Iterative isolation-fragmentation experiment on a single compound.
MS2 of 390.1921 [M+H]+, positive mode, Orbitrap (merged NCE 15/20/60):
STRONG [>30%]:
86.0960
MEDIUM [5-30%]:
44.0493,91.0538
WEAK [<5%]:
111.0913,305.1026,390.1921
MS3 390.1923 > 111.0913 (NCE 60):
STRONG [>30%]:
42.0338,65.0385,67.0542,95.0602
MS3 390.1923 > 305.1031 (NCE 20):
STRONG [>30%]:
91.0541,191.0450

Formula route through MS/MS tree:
C22H24N5O2+ -(C16H13N3O2)-> C6H11N2+
C22H24N5O2+ -(C5H11N)-> C17H13N4O2+
Q: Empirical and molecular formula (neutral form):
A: C22H23N5O2
Q: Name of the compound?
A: 4-[3-(1-amino-3-methylbutyl)-1,2,4-oxadiazol-5-yl]-2-benzyl-1,2-dihydrophthalazin-1-one
Q: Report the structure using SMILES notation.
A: c1cccc2c(-c3nc(C(N)CC(C)C)no3)nn(Cc3ccccc3)c(=O)c12
